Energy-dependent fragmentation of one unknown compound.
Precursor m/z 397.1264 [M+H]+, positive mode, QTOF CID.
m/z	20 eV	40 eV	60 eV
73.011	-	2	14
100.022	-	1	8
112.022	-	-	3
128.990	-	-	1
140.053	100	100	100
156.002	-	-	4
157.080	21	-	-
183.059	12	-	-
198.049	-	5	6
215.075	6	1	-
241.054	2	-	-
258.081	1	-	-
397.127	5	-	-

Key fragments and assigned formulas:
183.059 C8H11N2OS+; 157.080 C7H13N2S+; 140.053 C7H10NS+
Formula:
C18H22ClFN4OS
Structure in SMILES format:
N(C(=O)NC(C)(C)c1ncc(C)s1)C1CCN(c2ccc(Cl)c(F)c2)C1
